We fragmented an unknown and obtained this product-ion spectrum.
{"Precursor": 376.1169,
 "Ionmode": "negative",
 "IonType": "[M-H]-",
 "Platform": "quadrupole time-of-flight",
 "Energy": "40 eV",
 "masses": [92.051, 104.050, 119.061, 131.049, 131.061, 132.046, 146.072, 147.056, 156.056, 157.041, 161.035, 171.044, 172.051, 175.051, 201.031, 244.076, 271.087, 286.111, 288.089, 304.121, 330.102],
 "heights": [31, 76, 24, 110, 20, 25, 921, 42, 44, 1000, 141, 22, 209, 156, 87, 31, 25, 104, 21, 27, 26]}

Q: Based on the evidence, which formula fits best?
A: C18H15N7O3
Q: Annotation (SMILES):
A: Cc1ccc(NC(=O)Cn2c(=O)[nH]c3ccccc3c2=O)cc1-n1cnnn1
